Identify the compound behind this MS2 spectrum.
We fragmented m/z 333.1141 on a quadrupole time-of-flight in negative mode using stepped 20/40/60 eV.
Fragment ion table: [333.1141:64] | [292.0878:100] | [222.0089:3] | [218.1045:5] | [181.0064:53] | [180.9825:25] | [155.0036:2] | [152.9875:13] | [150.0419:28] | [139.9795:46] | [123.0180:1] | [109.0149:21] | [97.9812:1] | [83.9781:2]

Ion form [M-H]-; neutral M computed as 333.1141 + 1.0073 = 334.1214.
74 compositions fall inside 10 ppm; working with C14H18N6O2S (+0.5 ppm; RDBE 9).
Fragment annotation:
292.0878 C12H14N5O2S-, loss of acetonitrile (C2H3N)
222.0089 C7H4N5O2S-, loss of C7H13N
152.9875 C4HN4OS-, loss of C10H16N2O
150.0419 C5H4N5O-, loss of C9H13NOS
Assign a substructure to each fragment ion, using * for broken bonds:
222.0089 *C(=O)CSc1nnc2nc(O)c(C)nn12
150.0419 *c1nnc2nc(O)c(C)nn12
Assigned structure C1(C(NC(=O)CSc2nnc3nc(O)c(C)nn23)C2CC2)CC1; molecular formula C14H18N6O2S.
